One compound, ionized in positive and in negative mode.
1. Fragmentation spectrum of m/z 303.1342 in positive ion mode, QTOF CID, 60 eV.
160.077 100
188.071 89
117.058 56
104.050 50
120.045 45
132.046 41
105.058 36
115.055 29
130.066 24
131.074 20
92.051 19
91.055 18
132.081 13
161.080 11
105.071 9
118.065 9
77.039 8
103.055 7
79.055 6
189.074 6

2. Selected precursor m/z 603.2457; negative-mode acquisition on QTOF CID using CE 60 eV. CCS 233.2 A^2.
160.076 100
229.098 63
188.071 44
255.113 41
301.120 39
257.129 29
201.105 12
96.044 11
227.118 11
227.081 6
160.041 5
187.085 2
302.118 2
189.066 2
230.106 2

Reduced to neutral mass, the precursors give 302.1269 from 303.1342 as [M+H]+; 302.1265 from 603.2457 as [2M-H]-.
FORMULA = C16H18N2O4
FRAGMENTS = from the [2M-H]- precursor, 301.120 C16H17N2O4-, 255.113 C15H15N2O2-, 229.098 C13H13N2O2-, 188.071 C11H10NO2-, 160.076 C10H10NO-
SMILES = O=C(O)C1CCCN1C(=O)c1ccc(N2CCCC2=O)cc1
